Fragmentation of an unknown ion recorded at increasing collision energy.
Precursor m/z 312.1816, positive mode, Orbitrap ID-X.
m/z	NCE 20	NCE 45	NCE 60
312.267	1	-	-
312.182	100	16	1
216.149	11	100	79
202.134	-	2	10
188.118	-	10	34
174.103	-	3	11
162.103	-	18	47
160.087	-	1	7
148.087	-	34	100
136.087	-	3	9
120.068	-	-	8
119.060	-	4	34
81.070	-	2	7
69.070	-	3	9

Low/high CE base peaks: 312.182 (C17H22N5O+) / 148.087 (C8H10N3+).
Adduct: [M+H]+
Formula: C17H21N5O
Name: 2-cyclopropyl-4-{4-[(pyrazin-2-yloxy)methyl]piperidin-1-yl}pyrimidine
Smiles: c1cnc(OCC2CCN(c3ccnc(C4CC4)n3)CC2)cn1
